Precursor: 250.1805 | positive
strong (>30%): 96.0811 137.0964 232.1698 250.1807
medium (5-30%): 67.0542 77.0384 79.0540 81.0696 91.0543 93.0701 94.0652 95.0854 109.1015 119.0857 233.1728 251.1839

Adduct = [M+H]+
Formula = C15H23NO2
Neutral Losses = H2O (water) to 232.1698
Smiles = O=C(C1CC12CCCCC2)N1CC(O)C2(CC2)C1
Instrument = Bruker timsTOF Pro 2
Collision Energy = 20/40/60 eV combined
Ccs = 159.9
